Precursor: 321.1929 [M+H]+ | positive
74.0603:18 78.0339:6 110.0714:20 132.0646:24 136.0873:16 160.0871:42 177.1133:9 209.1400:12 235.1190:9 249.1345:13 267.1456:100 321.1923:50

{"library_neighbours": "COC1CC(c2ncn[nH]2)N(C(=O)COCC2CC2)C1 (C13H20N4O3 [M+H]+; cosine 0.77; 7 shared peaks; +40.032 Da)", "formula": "C16H24N4O3", "smiles": "COC1CC(c2nc(C3CC3)n[nH]2)N(C(=O)COCC2CC2)C1", "instrument": "Bruker timsTOF Pro 2", "collision_energy": "20/40/60 eV combined", "ccs": "179.1"}
